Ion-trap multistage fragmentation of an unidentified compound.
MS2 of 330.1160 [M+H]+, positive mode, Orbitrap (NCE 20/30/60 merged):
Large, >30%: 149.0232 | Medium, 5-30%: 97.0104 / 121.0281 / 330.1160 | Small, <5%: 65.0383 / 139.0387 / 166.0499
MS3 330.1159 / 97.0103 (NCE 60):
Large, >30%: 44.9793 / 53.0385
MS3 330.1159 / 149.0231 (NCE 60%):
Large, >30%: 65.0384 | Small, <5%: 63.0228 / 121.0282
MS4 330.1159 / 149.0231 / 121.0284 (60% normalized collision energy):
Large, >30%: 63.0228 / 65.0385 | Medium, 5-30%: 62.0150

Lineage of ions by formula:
C18H20NO3S+, minus C13H15NO3 gives C5H5S+
C18H20NO3S+, minus C10H15NS gives C8H5O3+, minus CO gives C7H5O2+
FORMULA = C18H19NO3S
SMILES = O=C(NCC1(c2ccsc2)CCCC1)c1ccc2c(c1)OCO2
